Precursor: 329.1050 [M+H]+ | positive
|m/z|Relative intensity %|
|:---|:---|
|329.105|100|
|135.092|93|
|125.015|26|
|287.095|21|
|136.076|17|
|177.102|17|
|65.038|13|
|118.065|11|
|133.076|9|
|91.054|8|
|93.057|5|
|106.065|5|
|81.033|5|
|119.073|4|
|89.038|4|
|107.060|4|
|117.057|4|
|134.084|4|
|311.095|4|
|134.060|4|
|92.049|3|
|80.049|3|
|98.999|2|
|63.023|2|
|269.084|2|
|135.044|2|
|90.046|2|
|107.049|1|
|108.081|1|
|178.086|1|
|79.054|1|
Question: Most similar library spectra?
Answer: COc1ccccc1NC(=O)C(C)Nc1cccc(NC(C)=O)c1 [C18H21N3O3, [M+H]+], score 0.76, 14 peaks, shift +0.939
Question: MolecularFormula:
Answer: C18H17ClN2O2
Question: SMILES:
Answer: c1cc(CC(=O)Nc2ccc3c(c2)N(C(C)=O)CC3)ccc1Cl
Question: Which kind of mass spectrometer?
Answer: Orbitrap ID-X, MSn scans merged into one pseudo-MS2
Question: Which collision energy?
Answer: NCE 20/40/45/60 merged
